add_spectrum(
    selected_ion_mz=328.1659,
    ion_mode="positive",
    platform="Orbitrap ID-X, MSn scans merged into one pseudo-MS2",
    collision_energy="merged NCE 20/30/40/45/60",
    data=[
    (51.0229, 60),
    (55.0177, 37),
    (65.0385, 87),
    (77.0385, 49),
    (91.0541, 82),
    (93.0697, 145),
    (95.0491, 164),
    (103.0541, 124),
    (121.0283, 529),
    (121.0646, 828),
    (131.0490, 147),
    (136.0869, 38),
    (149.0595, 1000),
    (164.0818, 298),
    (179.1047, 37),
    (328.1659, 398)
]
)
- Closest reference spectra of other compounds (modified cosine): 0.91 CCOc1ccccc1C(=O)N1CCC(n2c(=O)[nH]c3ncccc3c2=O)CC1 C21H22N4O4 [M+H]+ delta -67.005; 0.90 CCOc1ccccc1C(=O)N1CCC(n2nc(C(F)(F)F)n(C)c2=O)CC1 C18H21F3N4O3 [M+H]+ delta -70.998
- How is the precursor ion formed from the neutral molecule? [M+H]+
- Neutral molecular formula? C18H21N3O3
- What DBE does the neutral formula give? 10
- What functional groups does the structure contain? amide; methoxy; benzene ring; pyridine
- SMILES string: CCOc1ccccc1C(=O)N1CCN(C)c2nc(OC)ccc21
